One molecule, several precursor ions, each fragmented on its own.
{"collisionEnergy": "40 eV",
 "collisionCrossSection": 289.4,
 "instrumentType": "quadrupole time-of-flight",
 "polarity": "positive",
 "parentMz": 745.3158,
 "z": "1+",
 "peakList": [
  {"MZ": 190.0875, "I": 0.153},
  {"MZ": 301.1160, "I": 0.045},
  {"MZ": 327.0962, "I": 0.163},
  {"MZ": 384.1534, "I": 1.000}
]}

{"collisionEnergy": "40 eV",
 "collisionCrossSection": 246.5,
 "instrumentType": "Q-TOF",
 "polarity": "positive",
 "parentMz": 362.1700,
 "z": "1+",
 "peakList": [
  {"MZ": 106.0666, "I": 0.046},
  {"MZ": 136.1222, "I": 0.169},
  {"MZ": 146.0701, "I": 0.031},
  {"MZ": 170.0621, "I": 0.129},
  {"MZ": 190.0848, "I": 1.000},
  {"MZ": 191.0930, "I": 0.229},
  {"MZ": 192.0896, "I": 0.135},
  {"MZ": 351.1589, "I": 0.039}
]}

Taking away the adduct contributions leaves 361.1633 from 745.3158 as [2M+Na]+; 361.1627 from 362.1700 as [M+H]+.
{"formula": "C18H23N3O5", "fragments": "from the [2M+Na]+ precursor, 384.1534 C18H23N3NaO5+, 301.1160 C14H18N2NaO4+, 190.0875 C11H12NO2+", "smiles": "CC(OC(=O)c1ccc(N2CCOCC2)cc1)C(=O)NC(=O)NC1CC1", "name": "1-[(cyclopropylcarbamoyl)amino]-1-oxopropan-2-yl 4-(morpholin-4-yl)benzoate"}
